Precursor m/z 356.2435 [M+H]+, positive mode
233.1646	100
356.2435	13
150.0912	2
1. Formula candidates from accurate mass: C20H37NS2 (-1.5 ppm), C20H29N5O (-2.8 ppm), C14H34ClN5O3 (+3.4 ppm); 11 CHNOPSFCl formulas within 5 ppm
2. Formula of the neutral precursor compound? C20H29N5O
3. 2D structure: COc1c(C)cnc(CN2CCCC(N(C)c3ncc(C)cn3)C2)c1C
4. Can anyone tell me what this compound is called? N-{1-[(4-methoxy-3,5-dimethylpyridin-2-yl)methyl]piperidin-3-yl}-N,5-dimethylpyrimidin-2-amine
5. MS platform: Orbitrap ID-X
6. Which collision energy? NCE 30
